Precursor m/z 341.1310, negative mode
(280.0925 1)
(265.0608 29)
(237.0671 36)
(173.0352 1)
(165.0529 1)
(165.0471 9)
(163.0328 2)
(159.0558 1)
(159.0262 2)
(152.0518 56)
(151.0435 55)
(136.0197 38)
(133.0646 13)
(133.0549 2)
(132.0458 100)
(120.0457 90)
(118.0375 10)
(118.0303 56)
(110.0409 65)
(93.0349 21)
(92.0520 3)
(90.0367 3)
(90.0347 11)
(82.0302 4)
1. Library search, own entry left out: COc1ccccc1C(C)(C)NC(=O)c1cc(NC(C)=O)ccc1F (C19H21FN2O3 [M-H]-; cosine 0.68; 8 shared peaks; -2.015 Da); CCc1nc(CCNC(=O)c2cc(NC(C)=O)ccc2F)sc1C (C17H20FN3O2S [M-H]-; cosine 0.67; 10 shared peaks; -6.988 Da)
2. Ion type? [M-H]-
3. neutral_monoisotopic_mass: 342.1380
4. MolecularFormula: C19H19FN2O3
5. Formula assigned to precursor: C19H18FN2O3-
6. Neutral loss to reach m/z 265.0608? C4H9F
7. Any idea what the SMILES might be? C=CCOc1ccccc1CNC(=O)c1cc(NC(C)=O)ccc1F
8. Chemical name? 5-acetamido-2-fluoro-N-{[2-(prop-2-en-1-yloxy)phenyl]methyl}benzamide
9. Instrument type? Bruker timsTOF Pro 2
10. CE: 40 eV
11. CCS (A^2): 180.1
